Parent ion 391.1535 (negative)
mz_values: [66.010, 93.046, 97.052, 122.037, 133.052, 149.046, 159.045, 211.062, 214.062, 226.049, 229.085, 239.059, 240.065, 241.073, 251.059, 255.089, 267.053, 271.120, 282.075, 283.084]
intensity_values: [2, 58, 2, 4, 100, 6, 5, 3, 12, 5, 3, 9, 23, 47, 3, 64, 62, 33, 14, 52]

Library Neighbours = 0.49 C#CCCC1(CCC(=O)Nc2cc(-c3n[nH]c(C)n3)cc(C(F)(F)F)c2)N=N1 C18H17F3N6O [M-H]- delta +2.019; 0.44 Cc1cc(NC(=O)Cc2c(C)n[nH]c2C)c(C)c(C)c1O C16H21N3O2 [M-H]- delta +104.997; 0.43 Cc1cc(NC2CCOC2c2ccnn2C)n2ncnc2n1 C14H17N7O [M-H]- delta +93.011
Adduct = [M-H]-
Formula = C20H20N6O3
Precursor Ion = C20H19N6O3-
Fragments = 283.084 C14H11N4O3-; 271.120 C14H15N4O2-; 255.089 C13H11N4O2-; 214.062 C11H8N3O2-; 149.046 C6H5N4O-; 133.052 C6H5N4-; 93.046 C5H5N2-
Rdbe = 14
Groups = amide; methoxy; benzene ring; pyridine
Smiles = COc1ccc(C2C(C(=O)Nc3ccccn3)=C(C)Nc3ncnn32)cc1OC
Name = 7-(3,4-dimethoxyphenyl)-5-methyl-N-(pyridin-2-yl)-4H,7H-[1,2,4]triazolo[1,5-a]pyrimidine-6-carboxamide
Instrument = Bruker timsTOF Pro 2
Collision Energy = 40 eV
Ccs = 195.8
